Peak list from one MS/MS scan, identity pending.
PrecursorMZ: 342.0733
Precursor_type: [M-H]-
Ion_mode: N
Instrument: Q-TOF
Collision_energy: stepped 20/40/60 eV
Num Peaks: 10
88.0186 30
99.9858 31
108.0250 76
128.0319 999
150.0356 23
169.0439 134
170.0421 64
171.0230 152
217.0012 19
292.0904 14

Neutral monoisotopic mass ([M-H]-): 342.0733 + 1.0073 = 343.0806 Da
formula_candidates=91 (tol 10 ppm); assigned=C14H15F2N3O3S; error=+1.0 ppm; rdbe=8
Going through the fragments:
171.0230 C6H7N2O2S-, loss of C8H7F2NO
170.0421 C8H6F2NO-, loss of C6H8N2O2S
169.0439 C7H9N2OS-, loss of C7H5F2NO2
128.0319 C6H4F2N-, loss of C8H10N2O3S
108.0250 C6H3FN-, loss of C8H11FN2O3S
99.9858 C3H2NOS-, loss of C11H12F2N2O2
88.0186 C6H2N-, loss of C8H12F2N2O3S
Pieces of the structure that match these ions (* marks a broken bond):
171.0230 *S(=O)Cc1nc(C(C)C)no1
170.0421 *CC(=O)Nc1cc(F)ccc1F
128.0319 *Nc1cc(F)ccc1F
Structure: CC(C)c1noc(CS(=O)CC(=O)Nc2cc(F)ccc2F)n1 (C14H15F2N3O3S).
